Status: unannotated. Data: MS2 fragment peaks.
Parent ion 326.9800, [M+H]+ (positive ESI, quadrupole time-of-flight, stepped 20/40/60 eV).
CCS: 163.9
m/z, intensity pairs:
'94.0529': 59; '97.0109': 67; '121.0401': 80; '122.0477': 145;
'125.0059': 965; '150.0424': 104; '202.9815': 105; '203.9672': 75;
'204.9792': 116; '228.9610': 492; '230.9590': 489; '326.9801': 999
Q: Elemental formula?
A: C12H11BrN2O2S
Q: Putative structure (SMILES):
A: Cc1ccc(C(=O)Nc2cc(Br)c(=O)n(C)c2)s1
